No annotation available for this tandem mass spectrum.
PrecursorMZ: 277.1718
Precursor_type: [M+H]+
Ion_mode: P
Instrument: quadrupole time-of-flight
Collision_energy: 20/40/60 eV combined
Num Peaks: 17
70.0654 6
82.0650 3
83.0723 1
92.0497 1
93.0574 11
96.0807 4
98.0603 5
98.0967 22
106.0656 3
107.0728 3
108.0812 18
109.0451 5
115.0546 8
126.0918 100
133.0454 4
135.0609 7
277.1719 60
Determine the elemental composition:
C16H21FN2O
Translate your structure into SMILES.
CN1CCC(C(=O)NC2CC2c2cccc(F)c2)CC1
